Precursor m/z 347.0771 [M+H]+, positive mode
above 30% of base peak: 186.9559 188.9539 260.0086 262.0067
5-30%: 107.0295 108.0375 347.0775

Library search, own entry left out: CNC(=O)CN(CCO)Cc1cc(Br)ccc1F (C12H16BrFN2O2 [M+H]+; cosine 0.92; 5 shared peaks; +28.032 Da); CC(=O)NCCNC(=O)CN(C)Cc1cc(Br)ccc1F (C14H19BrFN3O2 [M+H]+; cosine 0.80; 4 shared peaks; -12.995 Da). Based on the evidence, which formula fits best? C14H20BrFN2O2. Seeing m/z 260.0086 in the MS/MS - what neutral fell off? C4H9NO. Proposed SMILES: CC(C)NC(=O)CN(CCO)Cc1cc(Br)ccc1F. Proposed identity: 2-{[(5-bromo-2-fluorophenyl)methyl](2-hydroxyethyl)amino}-N-(propan-2-yl)acetamide. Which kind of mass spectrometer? Bruker timsTOF Pro 2. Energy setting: stepped 20/40/60 eV. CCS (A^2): 170.9.
